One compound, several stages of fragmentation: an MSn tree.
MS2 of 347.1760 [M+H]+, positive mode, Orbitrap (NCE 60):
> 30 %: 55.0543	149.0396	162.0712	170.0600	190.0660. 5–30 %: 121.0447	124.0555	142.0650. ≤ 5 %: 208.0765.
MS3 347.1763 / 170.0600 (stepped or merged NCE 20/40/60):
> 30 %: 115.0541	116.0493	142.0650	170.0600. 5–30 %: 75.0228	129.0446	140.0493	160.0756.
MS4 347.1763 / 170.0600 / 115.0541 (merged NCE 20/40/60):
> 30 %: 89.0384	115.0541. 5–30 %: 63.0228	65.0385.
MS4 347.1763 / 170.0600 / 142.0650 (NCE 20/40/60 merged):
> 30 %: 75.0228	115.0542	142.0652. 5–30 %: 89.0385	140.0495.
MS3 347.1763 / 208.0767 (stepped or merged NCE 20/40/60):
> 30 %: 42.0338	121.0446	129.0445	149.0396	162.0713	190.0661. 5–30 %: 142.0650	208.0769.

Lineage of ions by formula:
C19H24FN2O3+, minus C8H16FNO2 gives C11H8NO+, minus C2HNO gives C9H7+
C19H24FN2O3+, minus C8H16FNO2 gives C11H8NO+, minus CO gives C10H8N+
C19H24FN2O3+, minus C8H13NO gives C11H11FNO2+
FORMULA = C19H23FN2O3
SMILES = CC1=C(C(=O)OCC2CCCCC2)C(c2ccccc2F)NC(=O)N1
